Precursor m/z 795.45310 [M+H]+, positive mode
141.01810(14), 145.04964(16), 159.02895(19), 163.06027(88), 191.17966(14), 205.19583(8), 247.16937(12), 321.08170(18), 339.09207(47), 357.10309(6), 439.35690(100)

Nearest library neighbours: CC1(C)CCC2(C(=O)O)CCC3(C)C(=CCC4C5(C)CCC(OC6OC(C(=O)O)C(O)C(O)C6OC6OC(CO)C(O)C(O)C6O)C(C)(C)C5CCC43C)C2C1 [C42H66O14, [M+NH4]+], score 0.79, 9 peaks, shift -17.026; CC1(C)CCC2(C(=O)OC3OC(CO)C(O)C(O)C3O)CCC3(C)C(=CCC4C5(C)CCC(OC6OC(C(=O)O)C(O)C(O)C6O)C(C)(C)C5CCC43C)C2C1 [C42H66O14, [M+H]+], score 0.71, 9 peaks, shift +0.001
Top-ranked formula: C42H66O14
Fragment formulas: 439.35690 C30H47O2+; 339.09207 C12H19O11+; 163.06027 C6H11O5+
Which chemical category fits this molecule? Prenol lipids / Terpene glycosides
Anyone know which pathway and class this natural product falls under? Terpenoids / Triterpenoids
What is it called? Calenduloside G
Enter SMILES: CC1(C)CCC2(C(=O)O)CCC3(C)C(=CCC4C5(C)CCC(OC6OC(C(=O)O)C(O)C(OC7OC(CO)C(O)C(O)C7O)C6O)C(C)(C)C5CCC43C)C2C1
Taxonomic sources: Aralia elata, Aralia armata
Instrument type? Orbitrap ID-X
Collision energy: 15% (normalized)
